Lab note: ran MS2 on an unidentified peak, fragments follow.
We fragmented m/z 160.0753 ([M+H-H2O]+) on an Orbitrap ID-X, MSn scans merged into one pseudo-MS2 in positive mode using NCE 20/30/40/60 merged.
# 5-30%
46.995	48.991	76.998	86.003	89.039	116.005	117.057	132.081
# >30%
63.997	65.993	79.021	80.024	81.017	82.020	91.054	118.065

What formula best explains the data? C10H11NO2. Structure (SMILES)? C(=O)(O)CC1CNc2ccccc21.
